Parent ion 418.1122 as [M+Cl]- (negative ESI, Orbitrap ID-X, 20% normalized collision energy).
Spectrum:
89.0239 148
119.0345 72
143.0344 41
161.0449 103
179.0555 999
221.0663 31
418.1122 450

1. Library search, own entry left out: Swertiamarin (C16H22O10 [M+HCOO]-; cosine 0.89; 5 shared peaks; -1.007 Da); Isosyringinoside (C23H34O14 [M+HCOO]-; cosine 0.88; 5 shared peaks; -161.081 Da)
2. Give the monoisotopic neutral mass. 383.1428
3. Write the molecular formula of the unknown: C14H25NO11
4. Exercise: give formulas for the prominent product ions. 179.0555 C6H11O6-, 161.0449 C6H9O5-, 89.0239 C3H5O3-
5. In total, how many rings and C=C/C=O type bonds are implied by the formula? 3
6. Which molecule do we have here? N-acetyllactosamine
7. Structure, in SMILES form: CC(=O)NC1C(O)OC(CO)C(OC2OC(CO)C(O)C(O)C2O)C1O
